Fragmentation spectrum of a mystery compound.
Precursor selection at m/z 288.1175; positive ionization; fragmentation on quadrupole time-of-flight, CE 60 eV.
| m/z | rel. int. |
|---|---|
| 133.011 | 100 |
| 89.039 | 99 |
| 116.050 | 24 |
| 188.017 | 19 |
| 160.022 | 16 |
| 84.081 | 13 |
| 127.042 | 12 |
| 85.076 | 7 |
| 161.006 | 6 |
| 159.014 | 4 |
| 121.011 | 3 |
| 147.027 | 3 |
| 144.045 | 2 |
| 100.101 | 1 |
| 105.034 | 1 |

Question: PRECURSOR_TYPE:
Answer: [M+H]+
Question: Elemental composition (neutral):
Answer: C15H17N3OS
Question: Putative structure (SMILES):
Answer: CN(C)C1CN(C(=O)c2ncsc2-c2ccccc2)C1
